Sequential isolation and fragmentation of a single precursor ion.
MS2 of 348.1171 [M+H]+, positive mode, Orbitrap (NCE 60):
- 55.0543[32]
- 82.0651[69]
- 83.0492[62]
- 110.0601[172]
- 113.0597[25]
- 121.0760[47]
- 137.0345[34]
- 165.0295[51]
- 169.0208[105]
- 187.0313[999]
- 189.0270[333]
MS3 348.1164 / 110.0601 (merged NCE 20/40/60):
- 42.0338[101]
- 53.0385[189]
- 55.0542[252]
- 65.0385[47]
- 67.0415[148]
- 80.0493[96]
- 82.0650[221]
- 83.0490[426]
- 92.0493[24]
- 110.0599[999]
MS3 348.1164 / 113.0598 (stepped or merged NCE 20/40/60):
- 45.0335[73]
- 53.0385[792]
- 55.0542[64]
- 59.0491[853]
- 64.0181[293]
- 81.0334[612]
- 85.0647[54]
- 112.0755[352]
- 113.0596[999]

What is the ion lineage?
C14H17F3N3O4+, minus C8H9F3N2O3 gives C6H8NO+
C14H17F3N3O4+, minus C8H8F3N3O2 gives C6H9O2+
Formula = C14H16F3N3O4
Smiles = COCC1(C(=O)O)CCN(C(=O)Nc2ccc(C(F)(F)F)nc2)C1
